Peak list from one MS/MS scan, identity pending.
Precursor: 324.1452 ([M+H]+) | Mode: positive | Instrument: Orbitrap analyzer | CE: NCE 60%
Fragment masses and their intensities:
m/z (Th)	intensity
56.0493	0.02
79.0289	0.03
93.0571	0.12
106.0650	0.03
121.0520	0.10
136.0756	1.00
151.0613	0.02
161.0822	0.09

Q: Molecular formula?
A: C17H17N5O2
Q: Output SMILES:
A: COc1ccc(NC(=O)c2ccc3nnc(C4CC4)n3n2)c(C)c1
